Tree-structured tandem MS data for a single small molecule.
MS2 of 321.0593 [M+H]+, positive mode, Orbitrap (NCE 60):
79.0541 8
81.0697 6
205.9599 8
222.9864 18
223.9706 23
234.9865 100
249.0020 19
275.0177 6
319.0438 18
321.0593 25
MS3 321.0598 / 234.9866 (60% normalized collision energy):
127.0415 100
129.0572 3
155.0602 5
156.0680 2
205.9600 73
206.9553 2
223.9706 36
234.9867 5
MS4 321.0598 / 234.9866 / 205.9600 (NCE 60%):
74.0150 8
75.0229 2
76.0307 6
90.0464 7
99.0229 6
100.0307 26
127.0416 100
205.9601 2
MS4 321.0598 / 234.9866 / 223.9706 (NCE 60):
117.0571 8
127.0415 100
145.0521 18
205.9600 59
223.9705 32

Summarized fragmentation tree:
C15H18BrN2O+, minus C5H10O gives C10H8BrN2+, minus CH3N gives C9H5BrN+
- Give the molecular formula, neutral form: C15H17BrN2O
- 2D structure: C1CN(c2ccc3ccc(Br)cc3n2)CCC1CO
- What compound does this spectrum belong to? [1-(7-bromoquinolin-2-yl)piperidin-4-yl]methanol
